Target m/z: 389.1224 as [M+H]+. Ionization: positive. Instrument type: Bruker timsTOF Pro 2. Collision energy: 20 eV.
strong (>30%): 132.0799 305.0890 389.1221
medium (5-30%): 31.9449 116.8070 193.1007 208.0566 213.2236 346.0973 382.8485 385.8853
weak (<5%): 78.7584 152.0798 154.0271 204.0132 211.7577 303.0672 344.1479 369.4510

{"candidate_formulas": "C19H15F3N4O2 (+1.1 ppm), C15H20F4O7 (+1.6 ppm), C15H22FN4O3PS (+4.4 ppm), C15H20N2O10 (+8.6 ppm), C9H18F6N6O2S (+9.0 ppm); 157 CHNOPSFCl formulas within 10 ppm", "formula": "C19H15F3N4O2", "groups": "amide; benzene ring; pyridine; trifluoromethyl", "smiles": "FC(F)(F)c1ccc(C(=O)N2Cc3ccccc3CC2c2nnc(C)o2)cn1", "name": "3-(5-methyl-1,3,4-oxadiazol-2-yl)-2-[6-(trifluoromethyl)pyridine-3-carbonyl]-1,2,3,4-tetrahydroisoquinoline"}
